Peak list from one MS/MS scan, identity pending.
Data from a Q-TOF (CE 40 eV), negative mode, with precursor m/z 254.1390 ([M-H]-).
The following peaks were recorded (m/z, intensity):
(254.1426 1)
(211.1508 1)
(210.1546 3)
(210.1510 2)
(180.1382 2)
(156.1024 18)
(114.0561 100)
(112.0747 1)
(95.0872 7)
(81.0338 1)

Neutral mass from [M-H]-: 254.1390 + 1.0073 = 255.1463 Da.
Of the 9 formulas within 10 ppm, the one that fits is C13H21NO4 (-3.1 ppm, RDBE 4).
Main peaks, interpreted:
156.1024 C8H14NO2-, loss of C5H6O2
114.0561 C5H8NO2-, loss of C8H12O2
95.0872 C7H11-, loss of C6H9NO4
The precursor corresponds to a C13H21NO4 species with structure O=C(O)C1CCN(C(=O)CCC2CCOCC2)C1.
